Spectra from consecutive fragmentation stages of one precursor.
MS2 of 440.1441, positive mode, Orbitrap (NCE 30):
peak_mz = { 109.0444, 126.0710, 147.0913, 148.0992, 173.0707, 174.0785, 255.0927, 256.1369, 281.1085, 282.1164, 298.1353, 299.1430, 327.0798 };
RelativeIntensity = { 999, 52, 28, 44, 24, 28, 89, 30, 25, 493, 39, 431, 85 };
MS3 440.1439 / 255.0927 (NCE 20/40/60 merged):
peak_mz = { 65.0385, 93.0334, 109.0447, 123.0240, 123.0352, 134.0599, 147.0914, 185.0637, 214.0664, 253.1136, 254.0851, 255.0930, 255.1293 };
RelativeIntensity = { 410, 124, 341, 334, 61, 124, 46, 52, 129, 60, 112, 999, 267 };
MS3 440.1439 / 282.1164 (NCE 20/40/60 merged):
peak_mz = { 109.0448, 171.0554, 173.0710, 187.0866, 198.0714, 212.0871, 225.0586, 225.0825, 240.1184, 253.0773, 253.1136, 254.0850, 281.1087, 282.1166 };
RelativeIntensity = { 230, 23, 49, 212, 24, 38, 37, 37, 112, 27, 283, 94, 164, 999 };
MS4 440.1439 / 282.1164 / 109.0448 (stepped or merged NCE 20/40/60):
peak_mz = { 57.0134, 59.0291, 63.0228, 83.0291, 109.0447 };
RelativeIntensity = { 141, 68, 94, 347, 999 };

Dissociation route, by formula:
C23H23FN3O3S+, minus C8H11NO2S gives C15H12FN2O+
ADDUCT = [M+H]+
FORMULA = C23H22FN3O3S
SMILES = O=C(NCc1ccc(F)cc1)Nc1ccc2c(c1)N(S(=O)(=O)c1ccccc1)CCC2
